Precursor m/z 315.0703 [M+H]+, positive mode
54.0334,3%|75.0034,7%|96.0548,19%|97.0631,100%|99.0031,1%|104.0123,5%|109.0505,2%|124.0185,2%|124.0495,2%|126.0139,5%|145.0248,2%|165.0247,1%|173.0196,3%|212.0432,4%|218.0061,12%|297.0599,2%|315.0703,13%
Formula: C12H9F3N4O3
Fragments: 218.0061 C8H3F3NO3+, 97.0631 C4H7N3+
Smiles: Cn1ccc(NC(=O)c2ccc(C(F)(F)F)cc2[N+](=O)[O-])n1
Instrument: Orbitrap ID-X
Collision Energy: merged NCE 20/30/60
